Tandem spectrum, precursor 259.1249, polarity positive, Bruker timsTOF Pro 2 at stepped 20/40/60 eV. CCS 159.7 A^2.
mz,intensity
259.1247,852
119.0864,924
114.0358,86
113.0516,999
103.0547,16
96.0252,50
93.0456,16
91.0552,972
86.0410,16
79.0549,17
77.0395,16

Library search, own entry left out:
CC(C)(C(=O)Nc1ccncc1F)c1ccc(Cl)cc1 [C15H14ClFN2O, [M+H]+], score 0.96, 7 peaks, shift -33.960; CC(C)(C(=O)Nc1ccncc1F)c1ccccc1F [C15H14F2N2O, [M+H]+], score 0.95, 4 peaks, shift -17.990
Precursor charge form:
[M+H]+
Calculate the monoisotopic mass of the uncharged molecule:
258.1168
Possible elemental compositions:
C15H15FN2O (+3.0 ppm), C15H18N2S (-5.6 ppm), C18H14N2 (+7.5 ppm), C10H15F5N2 (+8.1 ppm); 15 CHNOPSFCl formulas within 10 ppm
Which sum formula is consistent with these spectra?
C15H15FN2O
Give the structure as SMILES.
CC(C)(C(=O)Nc1ccncc1F)c1ccccc1
